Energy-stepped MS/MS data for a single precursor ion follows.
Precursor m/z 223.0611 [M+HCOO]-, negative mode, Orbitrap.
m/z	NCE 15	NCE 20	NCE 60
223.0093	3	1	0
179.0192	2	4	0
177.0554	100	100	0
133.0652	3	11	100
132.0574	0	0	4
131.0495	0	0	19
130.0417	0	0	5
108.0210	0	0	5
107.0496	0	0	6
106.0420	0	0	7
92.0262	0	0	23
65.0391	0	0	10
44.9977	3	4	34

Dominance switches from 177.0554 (C10H9O3-) to 133.0652 (C9H9O-) across the collision energy range.
{"fragments": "177.0554 C10H9O3-, 133.0652 C9H9O-, 131.0495 C9H7O-, 92.0262 C6H4O-, 65.0391 C5H5-, 44.9977 CHO2-", "formula": "C10H10O3", "smiles": "c1ccc(O)cc1C1CC1C(=O)O", "name": "2-(3-hydroxyphenyl)cyclopropane-1-carboxylic acid"}
